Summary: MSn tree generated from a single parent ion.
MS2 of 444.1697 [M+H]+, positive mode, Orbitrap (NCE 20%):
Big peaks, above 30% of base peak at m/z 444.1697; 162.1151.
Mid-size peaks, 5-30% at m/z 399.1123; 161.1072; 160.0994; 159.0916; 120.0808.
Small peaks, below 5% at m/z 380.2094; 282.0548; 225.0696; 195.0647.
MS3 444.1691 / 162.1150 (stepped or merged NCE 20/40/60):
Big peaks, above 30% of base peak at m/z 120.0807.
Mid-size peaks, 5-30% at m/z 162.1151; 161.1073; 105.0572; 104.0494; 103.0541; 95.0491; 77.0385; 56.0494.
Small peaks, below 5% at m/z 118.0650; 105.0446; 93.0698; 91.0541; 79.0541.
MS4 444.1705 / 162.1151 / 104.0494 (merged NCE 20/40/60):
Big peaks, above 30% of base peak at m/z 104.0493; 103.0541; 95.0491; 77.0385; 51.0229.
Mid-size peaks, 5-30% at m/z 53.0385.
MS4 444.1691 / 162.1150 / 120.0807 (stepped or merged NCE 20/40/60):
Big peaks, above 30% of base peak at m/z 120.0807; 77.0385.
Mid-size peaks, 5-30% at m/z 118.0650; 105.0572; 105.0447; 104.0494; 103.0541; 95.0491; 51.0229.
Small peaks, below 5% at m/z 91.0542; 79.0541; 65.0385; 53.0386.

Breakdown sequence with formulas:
C21H26N5O4S+, minus C11H12N3O4S gives C10H14N2+, minus C3H8N gives C7H6N+
C21H26N5O4S+, minus C11H12N3O4S gives C10H14N2+, minus C2H4N gives C8H10N+
formula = C21H25N5O4S
smiles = Cc1oc(-c2[nH]ncc2C(=O)N(C)C)cc1S(=O)(=O)N1CCN(c2ccccc2)CC1
name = N,N-DIMETHYL-5-{5-METHYL-4-[(4-PHENYLPIPERAZIN-1-YL)SULFONYL]FURAN-2-YL}-1H-PYRAZOLE-4-CARBOXAMIDE
